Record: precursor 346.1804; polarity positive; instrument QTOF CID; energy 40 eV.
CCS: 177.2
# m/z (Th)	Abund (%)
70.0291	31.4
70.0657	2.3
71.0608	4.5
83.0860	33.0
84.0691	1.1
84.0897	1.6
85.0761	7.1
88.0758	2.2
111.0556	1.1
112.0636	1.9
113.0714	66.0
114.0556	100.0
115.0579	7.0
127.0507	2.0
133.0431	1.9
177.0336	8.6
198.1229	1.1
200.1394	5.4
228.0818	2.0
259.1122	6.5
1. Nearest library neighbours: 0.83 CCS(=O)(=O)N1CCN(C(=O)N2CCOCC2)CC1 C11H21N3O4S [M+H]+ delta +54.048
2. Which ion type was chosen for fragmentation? [M+H]+
3. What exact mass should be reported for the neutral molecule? 345.1722
4. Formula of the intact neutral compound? C15H27N3O4S
5. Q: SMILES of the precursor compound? O=C(N1CCOCC1)N1CCN(S(=O)(=O)C2CCCCC2)CC1
